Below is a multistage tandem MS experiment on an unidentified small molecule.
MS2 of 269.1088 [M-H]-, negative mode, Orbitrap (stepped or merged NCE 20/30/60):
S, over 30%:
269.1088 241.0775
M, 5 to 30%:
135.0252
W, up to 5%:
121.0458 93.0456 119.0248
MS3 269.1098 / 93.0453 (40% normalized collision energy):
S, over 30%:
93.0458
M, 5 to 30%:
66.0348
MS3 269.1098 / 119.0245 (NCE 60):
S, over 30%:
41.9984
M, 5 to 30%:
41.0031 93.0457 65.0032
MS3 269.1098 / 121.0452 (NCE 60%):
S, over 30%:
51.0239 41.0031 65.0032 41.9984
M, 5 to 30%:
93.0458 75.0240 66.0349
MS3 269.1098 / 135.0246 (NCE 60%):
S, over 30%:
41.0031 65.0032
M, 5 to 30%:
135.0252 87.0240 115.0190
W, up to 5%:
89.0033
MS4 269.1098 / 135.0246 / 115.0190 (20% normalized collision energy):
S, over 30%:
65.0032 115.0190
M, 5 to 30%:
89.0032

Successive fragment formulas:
C16H14FN2O-, minus C11H9FO gives C5H5N2-
C16H14FN2O-, minus C10H11F gives C6H3N2O-
C16H14FN2O-, minus C8H8N2O gives C8H6F-
State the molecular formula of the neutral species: C16H15FN2O
Which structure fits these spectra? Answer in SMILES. O=C(Nc1ccncc1)C1(c2ccc(F)cc2)CCC1
